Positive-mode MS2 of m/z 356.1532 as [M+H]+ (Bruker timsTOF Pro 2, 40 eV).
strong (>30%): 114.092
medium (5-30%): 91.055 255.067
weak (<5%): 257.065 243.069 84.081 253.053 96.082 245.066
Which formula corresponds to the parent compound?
C20H22ClN3O
How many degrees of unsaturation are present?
11
What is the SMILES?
OC1CCCN(Cc2nc3cc(Cl)ccc3n2Cc2ccccc2)C1
